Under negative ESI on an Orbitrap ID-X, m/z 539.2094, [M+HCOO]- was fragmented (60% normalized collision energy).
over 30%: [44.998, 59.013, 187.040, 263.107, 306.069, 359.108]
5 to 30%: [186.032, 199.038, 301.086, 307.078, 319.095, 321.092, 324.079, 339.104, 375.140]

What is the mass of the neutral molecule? 494.2116. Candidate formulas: C20H25F3N10O2 (-0.4 ppm), C18H36ClN8O2PS (+0.8 ppm), C26H32F2O7 (-0.8 ppm), C27H33F3O3S (+1.9 ppm), C17H35ClN10OS2 (-2.7 ppm); 152 CHNOPSFCl formulas within 5 ppm. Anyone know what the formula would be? C26H32F2O7. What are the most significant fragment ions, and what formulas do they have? 59.013 C2H3O2-; 44.998 CHO2-. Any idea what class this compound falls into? Pregnane steroids. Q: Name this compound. fluocinonide. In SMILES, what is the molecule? CC(=O)OCC(=O)C12OC(C)(C)OC1CC1C3CC(F)C4=CC(=O)C=CC4(C)C3(F)C(O)CC12C.
